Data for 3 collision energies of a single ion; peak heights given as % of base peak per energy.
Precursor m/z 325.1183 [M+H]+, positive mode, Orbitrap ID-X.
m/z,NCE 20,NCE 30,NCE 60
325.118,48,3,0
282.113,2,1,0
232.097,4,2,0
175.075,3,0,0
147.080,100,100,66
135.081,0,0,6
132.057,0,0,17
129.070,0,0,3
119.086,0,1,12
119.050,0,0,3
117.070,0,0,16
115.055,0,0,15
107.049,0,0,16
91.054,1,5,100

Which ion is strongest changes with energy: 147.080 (C10H11O+) at the low end, 91.054 (C7H7+) at the high end.
fragments	147.080 C10H11O+; 132.057 C9H8O+; 119.086 C9H11+; 117.070 C9H9+; 115.055 C9H7+; 107.049 C7H7O+; 91.054 C7H7+
formula	C18H16N2O4
smiles	c1(-c2ccco2)cc(NC(=O)C2(c3ccc(OC)cc3)CC2)on1
name	N-[3-(FURAN-2-YL)-1,2-OXAZOL-5-YL]-1-(4-METHOXYPHENYL)CYCLOPROPANE-1-CARBOXAMIDE
